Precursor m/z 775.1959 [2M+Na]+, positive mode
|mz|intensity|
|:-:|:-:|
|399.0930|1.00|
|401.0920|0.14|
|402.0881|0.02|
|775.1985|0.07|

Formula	C17H20N4O2S2
Instrument	Bruker timsTOF Pro 2
Collision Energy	20 eV
Ccs	250.6
